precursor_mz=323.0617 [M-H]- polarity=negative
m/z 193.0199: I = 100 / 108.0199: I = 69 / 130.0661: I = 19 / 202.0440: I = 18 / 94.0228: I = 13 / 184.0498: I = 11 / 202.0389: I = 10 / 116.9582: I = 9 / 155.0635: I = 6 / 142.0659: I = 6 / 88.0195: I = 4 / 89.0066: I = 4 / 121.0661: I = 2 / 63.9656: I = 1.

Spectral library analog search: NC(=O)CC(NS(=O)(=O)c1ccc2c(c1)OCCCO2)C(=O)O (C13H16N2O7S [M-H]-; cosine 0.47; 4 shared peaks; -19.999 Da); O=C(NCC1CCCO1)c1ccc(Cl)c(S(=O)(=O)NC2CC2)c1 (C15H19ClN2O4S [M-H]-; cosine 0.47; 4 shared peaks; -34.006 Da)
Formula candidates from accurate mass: C13H13FN4O3S (-0.8 ppm), C8H20Cl2FN4O2P (+1.5 ppm), C8H13F5N4O2S (+3.2 ppm), C7H15F3N4O5S (-7.9 ppm); 92 CHNOPSFCl formulas within 10 ppm
Q: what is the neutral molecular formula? C13H13FN4O3S
Assign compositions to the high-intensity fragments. 184.0498 C10H6N3O-, 108.0199 C4H2N3O-, 94.0228 C6H3F-
What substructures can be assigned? amide, sulfonamide, benzene ring, pyrazole, aryl fluoride
Structure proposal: O=C(Nc1cn[nH]c1)c1ccc(F)c(S(=O)(=O)NC2CC2)c1
Instrument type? Bruker timsTOF Pro 2
Collision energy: 60 eV
CCS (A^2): 176.5
